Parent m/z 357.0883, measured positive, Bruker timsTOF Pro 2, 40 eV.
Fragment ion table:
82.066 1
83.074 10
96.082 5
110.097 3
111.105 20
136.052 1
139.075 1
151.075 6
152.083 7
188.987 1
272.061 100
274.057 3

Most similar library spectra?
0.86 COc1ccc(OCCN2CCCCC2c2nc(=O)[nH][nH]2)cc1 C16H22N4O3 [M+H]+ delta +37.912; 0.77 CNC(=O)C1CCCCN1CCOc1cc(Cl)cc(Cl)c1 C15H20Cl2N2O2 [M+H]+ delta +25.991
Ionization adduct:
[M+H]+
Determine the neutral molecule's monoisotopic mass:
356.0807
Identify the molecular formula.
C15H18Cl2N4O2
The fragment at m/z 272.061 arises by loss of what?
C2H3N3O
SMILES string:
O=c1nc(C2CCCCN2CCOc2ccc(Cl)cc2Cl)[nH][nH]1
